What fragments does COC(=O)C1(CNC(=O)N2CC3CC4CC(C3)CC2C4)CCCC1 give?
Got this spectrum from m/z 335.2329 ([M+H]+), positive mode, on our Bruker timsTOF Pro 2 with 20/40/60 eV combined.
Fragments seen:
big peaks (over 30%): 135.1173 [C10H15+]	178.1233 [C11H16NO+]	303.2070 [C18H27N2O2+]	335.2333 [C19H31N2O3+]
mid-size peaks (5 to 30%): 67.0545 [C5H7+]	77.0385 [C6H5+]	79.0543 [C6H7+]	81.0698 [C6H9+]	91.0542 [C7H7+]	93.0700 [C7H9+]	107.0857 [C8H11+]	121.1015 [C9H13+]	150.1283 [C10H16N+]
small peaks (up to 5%): 105.0699 [C8H9+]	133.1017 [C10H13+]	152.1435 [C10H18N+]	275.2115 [C17H27N2O+]
